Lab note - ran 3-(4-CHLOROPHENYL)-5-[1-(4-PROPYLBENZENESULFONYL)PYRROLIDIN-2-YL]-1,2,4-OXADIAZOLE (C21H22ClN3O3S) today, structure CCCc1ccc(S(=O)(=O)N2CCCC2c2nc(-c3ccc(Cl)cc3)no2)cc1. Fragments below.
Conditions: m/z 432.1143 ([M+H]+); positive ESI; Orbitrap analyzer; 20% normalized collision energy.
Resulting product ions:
109.0443;2,179.0837;3,183.0473;5,243.0927;3,249.0663;14,252.1053;100,432.1145;2
